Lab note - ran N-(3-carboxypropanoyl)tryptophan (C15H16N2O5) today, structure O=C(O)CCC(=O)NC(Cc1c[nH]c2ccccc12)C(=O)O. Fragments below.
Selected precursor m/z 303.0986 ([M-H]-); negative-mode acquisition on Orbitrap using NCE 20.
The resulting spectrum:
mz <- c(285.0861, 241.0966, 223.0860, 203.0810, 197.1069, 186.0546, 159.0914, 156.0290, 142.0651, 116.0496, 112.0395, 98.0239)
intensity <- c(41, 16, 13, 100, 9, 10, 2, 5, 2, 10, 5, 29)
ann <- c("C15H13N2O4-", "C14H13N2O2-", "C14H11N2O-", "C11H11N2O2-", "C13H13N2-", "C11H8NO2-", "C10H11N2-", "C6H6NO4-", "C10H8N-", "C8H6N-", "C5H6NO2-", "C4H4NO2-")
